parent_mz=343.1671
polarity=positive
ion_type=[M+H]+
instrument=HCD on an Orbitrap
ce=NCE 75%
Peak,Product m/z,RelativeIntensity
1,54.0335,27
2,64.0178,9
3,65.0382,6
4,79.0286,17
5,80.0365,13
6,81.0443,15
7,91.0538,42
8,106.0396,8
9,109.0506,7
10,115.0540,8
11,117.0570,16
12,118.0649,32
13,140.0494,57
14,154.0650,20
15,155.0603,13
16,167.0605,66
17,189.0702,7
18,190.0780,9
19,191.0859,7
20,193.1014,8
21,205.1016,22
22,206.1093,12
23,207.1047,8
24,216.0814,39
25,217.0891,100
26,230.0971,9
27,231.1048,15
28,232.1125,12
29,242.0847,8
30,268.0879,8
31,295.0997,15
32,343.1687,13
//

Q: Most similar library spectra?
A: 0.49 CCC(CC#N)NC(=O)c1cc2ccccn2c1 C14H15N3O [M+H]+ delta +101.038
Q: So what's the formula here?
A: C20H18N6
Q: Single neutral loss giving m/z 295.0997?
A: CH8N2
Q: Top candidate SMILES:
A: Cc1ccc(-c2nc3c(N)nnc(N)c3nc2-c2ccc(C)cc2)cc1
